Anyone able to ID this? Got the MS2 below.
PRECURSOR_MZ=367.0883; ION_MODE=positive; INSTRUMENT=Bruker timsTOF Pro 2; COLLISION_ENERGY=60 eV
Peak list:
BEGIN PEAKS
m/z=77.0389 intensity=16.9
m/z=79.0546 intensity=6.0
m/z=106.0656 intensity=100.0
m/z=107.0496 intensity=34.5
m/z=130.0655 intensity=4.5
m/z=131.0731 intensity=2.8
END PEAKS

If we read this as [M+H]+, the neutral should be 367.0883 - 1.0073 = 366.0810 Da.
formula_candidates=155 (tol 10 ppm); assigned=C17H19ClN2O3S; error=+1.5 ppm; rdbe=9
Top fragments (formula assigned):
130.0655 C9H8N+, loss of C8H12ClNO3S
107.0496 C7H7O+, loss of C10H13ClN2O2S
106.0656 C7H8N+, loss of C10H12ClNO3S
79.0546 C6H7+, loss of C11H13ClN2O3S
77.0389 C6H5+, loss of C11H15ClN2O3S; phenyl
Matched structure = 4-{[(2S)-2-(4-chlorophenyl)morpholin-4-yl]methyl}benzene-1-sulfonamide, C17H19ClN2O3S, NS(=O)(=O)c1ccc(CN2CCOC(c3ccc(Cl)cc3)C2)cc1
